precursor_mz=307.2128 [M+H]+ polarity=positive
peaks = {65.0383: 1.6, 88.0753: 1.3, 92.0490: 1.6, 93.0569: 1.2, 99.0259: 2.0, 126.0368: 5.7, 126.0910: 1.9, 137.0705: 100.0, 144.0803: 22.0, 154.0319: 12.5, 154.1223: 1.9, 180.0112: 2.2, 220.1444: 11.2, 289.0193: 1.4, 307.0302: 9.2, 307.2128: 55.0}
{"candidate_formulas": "C16H26N4O2 (-0.2 ppm), C9H26N10S (-2.4 ppm), C13H27FN4O3 (-3.9 ppm), C15H30O6 (+4.2 ppm); 7 CHNOPSFCl formulas within 5 ppm", "formula": "C16H26N4O2", "neutral_losses": "C4H9NO (morpholine) to 220.1444", "smiles": "Cc1nn(C)c(C)c1C(=O)NCC1(N2CCOCC2)CCC1", "instrument": "Orbitrap ID-X", "collision_energy": "stepped or merged NCE 20/45/60"}
